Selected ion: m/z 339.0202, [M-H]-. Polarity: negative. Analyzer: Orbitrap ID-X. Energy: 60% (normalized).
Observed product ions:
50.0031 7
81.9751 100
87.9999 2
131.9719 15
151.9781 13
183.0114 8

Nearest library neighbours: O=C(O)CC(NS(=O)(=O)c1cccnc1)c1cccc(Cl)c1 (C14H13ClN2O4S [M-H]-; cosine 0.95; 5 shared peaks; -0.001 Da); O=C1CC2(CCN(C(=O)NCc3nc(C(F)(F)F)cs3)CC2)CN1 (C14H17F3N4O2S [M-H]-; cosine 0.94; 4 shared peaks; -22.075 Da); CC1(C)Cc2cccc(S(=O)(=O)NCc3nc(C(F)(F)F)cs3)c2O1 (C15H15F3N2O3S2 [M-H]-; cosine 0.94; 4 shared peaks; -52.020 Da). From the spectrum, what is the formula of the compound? C10H11F3N4O2S2. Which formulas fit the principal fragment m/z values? 151.9781 C4HF3NS-, 131.9719 C4F2NS-, 81.9751 C3NS-. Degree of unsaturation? 6. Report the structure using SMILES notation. Cc1cnn(C)c1S(=O)(=O)NCc1nc(C(F)(F)F)cs1.
